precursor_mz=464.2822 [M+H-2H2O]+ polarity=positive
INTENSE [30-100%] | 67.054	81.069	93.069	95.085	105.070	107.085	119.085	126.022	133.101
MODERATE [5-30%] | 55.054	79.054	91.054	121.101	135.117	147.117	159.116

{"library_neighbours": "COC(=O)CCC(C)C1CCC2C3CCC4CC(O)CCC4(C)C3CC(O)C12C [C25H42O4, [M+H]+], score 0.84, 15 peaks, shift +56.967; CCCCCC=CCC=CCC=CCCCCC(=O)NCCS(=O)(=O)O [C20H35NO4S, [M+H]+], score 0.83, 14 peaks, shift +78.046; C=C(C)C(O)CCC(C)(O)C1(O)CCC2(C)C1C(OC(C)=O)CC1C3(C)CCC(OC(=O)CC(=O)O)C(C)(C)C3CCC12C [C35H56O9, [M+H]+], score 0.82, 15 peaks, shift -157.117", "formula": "C26H45NO6S", "class": "Steroids and steroid derivatives / Bile acids, alcohols and derivatives", "np_class": "Terpenoids > Steroids", "smiles": "CC(CCC(=O)NCCS(=O)(=O)O)C1CCC2C3C(O)CC4CC(O)CCC4(C)C3CCC12C", "instrument": "Orbitrap ID-X", "collision_energy": "60% (normalized)"}
